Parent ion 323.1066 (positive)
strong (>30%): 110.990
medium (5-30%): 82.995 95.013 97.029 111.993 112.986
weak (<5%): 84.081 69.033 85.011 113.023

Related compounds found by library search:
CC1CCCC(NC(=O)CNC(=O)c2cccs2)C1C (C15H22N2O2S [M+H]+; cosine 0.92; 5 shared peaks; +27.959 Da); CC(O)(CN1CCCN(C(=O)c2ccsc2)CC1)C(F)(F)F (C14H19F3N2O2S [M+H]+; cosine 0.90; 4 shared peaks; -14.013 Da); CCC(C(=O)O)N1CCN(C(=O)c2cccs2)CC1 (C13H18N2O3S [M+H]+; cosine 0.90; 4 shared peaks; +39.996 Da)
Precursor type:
[M+H]+
Anyone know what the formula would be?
C15H18N2O4S
Which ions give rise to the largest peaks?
110.990 C5H3OS+; 97.029 C5H5O2+; 95.013 C5H3O2+; 84.081 C5H10N+; 82.995 C4H3S+
What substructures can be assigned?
carboxylic acid, amide, piperidine, thiophene
Give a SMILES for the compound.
O=C(NC1CCN(C(=O)C2(C(=O)O)CC2)CC1)c1ccsc1
Proper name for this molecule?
1-[4-(thiophene-3-amido)piperidine-1-carbonyl]cyclopropane-1-carboxylic acid
MS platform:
Bruker timsTOF Pro 2
CE:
60 eV
CCS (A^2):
169.9
